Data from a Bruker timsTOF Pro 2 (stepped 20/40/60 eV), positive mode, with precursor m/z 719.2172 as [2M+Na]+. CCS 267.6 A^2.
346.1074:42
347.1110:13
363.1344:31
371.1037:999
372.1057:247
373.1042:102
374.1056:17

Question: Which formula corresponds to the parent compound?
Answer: C17H20N2O4S
Question: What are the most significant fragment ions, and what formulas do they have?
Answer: 371.1037 C17H20N2NaO4S+
